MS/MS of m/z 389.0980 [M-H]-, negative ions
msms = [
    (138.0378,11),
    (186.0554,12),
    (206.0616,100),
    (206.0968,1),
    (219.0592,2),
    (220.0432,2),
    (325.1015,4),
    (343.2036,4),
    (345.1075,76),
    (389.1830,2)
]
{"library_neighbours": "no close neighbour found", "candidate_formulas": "C20H23O4PS (-0.5 ppm), C19H19FN2O4S (+0.8 ppm), C21H21Cl2FN2 (-3.3 ppm); 82 CHNOPSFCl formulas within 5 ppm", "formula": "C19H19FN2O4S", "fragments": "345.1075 C18H18FN2O2S-, 325.1015 C18H17N2O2S-, 186.0554 C11H8NO2-, 138.0378 C7H8NS-", "groups": "carboxylic acid, amide, benzene ring, thiophene, aryl fluoride", "smiles": "O=C(CCC(=O)N1CCc2sccc2C1)NC(C(=O)O)c1ccccc1F", "instrument": "Orbitrap ID-X", "collision_energy": "NCE 15%"}
